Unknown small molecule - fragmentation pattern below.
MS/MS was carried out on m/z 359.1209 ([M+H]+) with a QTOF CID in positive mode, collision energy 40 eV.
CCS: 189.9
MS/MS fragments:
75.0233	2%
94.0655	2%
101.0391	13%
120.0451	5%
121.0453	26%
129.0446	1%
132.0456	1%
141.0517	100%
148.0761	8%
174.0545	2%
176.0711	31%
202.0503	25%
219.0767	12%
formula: C19H16F2N2O3
smiles: CC(NC(=O)c1ccc(N2C(=O)CCC2=O)cc1)c1ccc(F)cc1F
